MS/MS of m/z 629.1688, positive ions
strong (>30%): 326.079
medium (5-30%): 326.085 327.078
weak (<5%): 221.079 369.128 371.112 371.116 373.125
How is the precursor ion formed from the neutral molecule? [2M+Na]+. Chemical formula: C16H14FNO4. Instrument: Bruker timsTOF Pro 2. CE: 20 eV. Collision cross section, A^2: 234.8.
